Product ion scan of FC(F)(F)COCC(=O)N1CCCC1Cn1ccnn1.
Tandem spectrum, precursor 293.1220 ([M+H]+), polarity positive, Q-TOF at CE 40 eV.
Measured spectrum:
224.0900=100 C9H13F3NO2+
113.0216=65 C3H4F3O+
84.0816=54 C5H10N+
196.0954=23 C8H13F3NO+
96.0815=7 C6H10N+
83.0113=4 C2H2F3+
154.0478=3 C5H7F3NO+
98.0968=2 C6H12N+
